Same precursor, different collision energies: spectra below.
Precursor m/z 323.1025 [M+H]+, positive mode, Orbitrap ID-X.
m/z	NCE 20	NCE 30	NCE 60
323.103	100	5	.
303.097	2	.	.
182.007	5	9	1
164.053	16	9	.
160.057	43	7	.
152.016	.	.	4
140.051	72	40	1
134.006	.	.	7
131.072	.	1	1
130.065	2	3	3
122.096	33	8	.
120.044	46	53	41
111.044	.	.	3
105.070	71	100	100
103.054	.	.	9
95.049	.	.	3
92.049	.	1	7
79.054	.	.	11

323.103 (C16H17F2N2OS+) dominates at low energy and 105.070 (C8H9+) at high energy.
{"fragments": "164.053 C9H10NS+, 160.057 C7H8F2NO+, 140.051 C7H7FNO+, 122.096 C8H12N+, 120.044 C7H6NO+, 105.070 C8H9+, 79.054 C6H7+", "formula": "C16H16F2N2OS", "smiles": "FC(F)Oc1ccccc1NC(=S)NCCc1ccccc1", "name": "1-(2-Difluoromethoxy-phenyl)-3-phenethyl-thiourea"}
